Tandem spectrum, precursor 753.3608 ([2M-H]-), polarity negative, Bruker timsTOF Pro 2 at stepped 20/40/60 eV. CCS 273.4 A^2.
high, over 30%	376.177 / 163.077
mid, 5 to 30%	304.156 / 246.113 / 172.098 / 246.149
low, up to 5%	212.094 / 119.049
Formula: C20H27NO6
Smiles: CC1(C)Cc2cccc(OCC(=O)N(CCC(=O)O)C3CCOCC3)c2O1
